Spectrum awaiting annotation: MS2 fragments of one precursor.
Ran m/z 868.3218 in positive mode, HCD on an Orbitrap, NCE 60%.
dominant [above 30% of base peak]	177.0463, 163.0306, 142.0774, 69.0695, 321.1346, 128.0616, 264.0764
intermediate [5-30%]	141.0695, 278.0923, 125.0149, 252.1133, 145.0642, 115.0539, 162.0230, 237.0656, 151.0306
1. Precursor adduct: [M+H]+
2. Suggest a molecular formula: C45H50ClN7O7S
3. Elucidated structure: CC1(C)CCC(CN2CCN(c3ccc(C(=O)NS(=O)(=O)c4ccc(NCC5CCOCC5)c([N+](=O)[O-])c4)c(Oc4cnc5[nH]ccc5c4)c3)CC2)=C(c2ccc(Cl)cc2)C1
4. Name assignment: Venetoclax
